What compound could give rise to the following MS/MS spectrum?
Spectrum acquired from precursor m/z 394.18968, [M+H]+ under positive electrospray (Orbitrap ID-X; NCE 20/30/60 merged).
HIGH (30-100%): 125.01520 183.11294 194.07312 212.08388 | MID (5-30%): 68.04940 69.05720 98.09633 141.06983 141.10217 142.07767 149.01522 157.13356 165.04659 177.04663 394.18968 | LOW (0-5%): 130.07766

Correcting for [M+H]+, the parent compound comes out at 394.18968 - 1.0073 = 393.1824 Da.
Mass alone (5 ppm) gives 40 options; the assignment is C20H28ClN3O3, error +1.2 ppm, RDBE 8.
Consistent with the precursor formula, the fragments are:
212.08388 C11H15ClNO+, loss of C9H14N2O2
194.07312 C11H13ClN+, loss of C9H16N2O3
183.11294 C9H15N2O2+, loss of C11H14ClNO
177.04663 C11H10Cl+, loss of C9H19N3O3
142.07767 C11H10+, loss of C9H19ClN3O3
141.10217 C7H13N2O+, loss of C13H16ClNO2
125.01520 C7H6Cl+, loss of C13H23N3O3; chlorobenzyl
69.05720 C4H7N+, loss of C16H22ClN2O3
68.04940 C4H6N+, loss of C16H23ClN2O3
Rough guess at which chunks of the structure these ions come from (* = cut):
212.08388 *N1CCC(O)(Cc2cccc(Cl)c2)C1
194.07312 *N1CCC(*)(Cc2cccc(Cl)c2)C1
183.11294 *C(=O)NCC1CCN(C(C)=O)CC1
125.01520 *Cc1cccc(Cl)c1
The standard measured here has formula C20H28ClN3O3 and structure CC(=O)N1CCC(CNC(=O)N2CCC(O)(Cc3cccc(Cl)c3)C2)CC1.
